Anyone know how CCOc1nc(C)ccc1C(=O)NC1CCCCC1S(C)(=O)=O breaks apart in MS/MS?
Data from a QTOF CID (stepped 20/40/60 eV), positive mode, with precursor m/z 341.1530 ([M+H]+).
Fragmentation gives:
mz  Abund  label
80.0504  7  C5H6N+
108.0452  13  C6H6NO+
135.0563  7  C7H7N2O+
136.0402  100  C7H6NO2+
164.0716  99  C9H10NO2+
233.1292  6  C13H17N2O2+
313.1224  13  C14H21N2O4S+
341.1532  21  C16H25N2O4S+
